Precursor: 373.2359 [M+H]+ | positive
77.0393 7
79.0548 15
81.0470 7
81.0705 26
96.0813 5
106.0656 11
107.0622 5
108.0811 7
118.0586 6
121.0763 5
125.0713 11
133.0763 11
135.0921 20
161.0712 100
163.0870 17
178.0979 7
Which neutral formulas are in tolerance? C21H31F3O2 (+2.7 ppm), C19H28N6O2 (+3.4 ppm), C18H35F3O2S (-6.3 ppm); 44 CHNOPSFCl formulas within 10 ppm. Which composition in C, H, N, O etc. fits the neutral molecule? C19H28N6O2. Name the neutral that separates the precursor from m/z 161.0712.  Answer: C10H20N4O. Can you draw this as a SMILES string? n12ncc(C(N)=O)c1CC(CNC1CCC(c3nc(CC)no3)CC1)CC2. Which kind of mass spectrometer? Bruker timsTOF Pro 2. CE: 60 eV. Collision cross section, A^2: 188.2.
